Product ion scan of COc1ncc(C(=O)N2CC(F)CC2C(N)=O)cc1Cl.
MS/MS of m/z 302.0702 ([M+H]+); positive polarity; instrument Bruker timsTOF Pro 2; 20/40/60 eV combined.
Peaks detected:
Peak,mz,abundance,annotation
1,170.001,100,C7H5ClNO2+
2,257.048,20,C11H11ClFN2O2+
3,142.005,9,C6H5ClNO+
4,143.014,8,
5,72.983,7,
6,142.009,7,
7,98.987,6,
8,285.045,6,C12H11ClFN2O3+
9,87.000,6,
10,114.011,4,
11,126.984,4,
